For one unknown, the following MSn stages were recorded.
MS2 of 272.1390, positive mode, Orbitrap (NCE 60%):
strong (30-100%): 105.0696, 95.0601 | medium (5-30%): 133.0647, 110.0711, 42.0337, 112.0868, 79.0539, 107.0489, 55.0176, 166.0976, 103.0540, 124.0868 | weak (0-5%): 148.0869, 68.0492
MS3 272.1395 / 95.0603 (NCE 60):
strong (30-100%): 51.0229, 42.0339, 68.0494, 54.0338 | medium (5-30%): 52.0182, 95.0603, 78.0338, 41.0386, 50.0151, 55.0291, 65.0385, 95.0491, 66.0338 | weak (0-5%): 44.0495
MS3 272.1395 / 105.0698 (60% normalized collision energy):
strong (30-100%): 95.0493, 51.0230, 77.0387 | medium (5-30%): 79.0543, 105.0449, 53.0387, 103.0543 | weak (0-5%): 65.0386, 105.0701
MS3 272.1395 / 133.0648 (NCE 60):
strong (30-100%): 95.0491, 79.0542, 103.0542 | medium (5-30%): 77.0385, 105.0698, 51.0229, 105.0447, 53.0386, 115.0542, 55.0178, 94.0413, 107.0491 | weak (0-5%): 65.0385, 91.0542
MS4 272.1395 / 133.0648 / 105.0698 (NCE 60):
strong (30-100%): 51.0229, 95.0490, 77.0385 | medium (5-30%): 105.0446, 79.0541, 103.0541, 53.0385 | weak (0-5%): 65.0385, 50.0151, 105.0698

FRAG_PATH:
C15H18N3O2+, minus C10H11NO2 gives C5H7N2+
C15H18N3O2+, minus C7H9N3O2 gives C8H9+
C15H18N3O2+, minus C6H9N3O gives C9H9O+, minus CO gives C8H9+
- How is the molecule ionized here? [M+H]+
- Formula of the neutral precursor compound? C15H17N3O2
- SMILES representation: Cc1n[nH]c(C)c1NC(=O)C1COc2ccccc2C1
